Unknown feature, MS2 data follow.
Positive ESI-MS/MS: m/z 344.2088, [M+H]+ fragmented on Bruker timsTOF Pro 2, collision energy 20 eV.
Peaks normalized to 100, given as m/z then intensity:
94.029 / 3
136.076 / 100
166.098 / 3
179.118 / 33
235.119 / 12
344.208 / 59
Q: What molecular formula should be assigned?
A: C18H25N5O2
Q: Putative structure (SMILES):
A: CC(C)n1cccc1C(=O)N1CCOC(c2ccnc(N(C)C)n2)C1
Q: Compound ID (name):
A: N,N-dimethyl-4-{4-[1-(propan-2-yl)-1H-pyrrole-2-carbonyl]morpholin-2-yl}pyrimidin-2-amine
